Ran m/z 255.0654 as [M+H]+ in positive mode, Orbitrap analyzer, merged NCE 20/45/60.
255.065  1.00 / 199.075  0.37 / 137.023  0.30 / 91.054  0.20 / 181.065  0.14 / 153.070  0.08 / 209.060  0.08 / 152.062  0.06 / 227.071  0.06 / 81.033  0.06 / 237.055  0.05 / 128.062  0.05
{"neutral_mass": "254.0579", "formula": "C15H10O4", "fragments": "199.075 C13H11O2+; 137.023 C7H5O3+; 91.054 C7H7+", "diagnostic_ions": "91.054 = benzyl/tropylium", "np_class": "Shikimates and Phenylpropanoids; Flavonoids", "name": "Hispidol", "smiles": "O=C1C(=Cc2ccc(O)cc2)Oc2cc(O)ccc21"}
